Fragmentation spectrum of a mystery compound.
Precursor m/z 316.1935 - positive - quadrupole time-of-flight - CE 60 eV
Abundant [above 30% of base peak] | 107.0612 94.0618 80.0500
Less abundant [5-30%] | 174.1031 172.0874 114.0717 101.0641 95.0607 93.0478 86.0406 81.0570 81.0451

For [M+H]+ the neutral molecule weighs 316.1935 - 1.0073 = 315.1862.
Note: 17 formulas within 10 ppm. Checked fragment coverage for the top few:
C17H22FN5 +1.0 ppm, 81%
C14H23F2N5O -2.7 ppm, 74%
C16H27ClFN3 -4.9 ppm, 78%
C12H25N7OS +6.6 ppm, 66%
C14H26FN5S -9.7 ppm, 78%
Assigned: C17H22FN5; ppm error +1.0; rings + double bonds 9.
Fragment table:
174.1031 C10H12N3+, loss of C7H11FN2
114.0717 C6H9FN+, loss of C11H14N4
107.0612 C6H7N2+, loss of C11H16FN3
101.0641 C5H8FN+, loss of C12H15N4
80.0500 C5H6N+, loss of C12H17FN4
Structural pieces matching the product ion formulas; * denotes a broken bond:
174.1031 *CC1CC(*)CN1Cc1ncccn1
114.0717 *CC1CC(F)CN1C*
107.0612 *N(*)Cc1cccnc1
80.0500 *c1cccnc1
Taken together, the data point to CN(Cc1cccnc1)CC1CC(F)CN1Cc1ncccn1 (C17H22FN5).
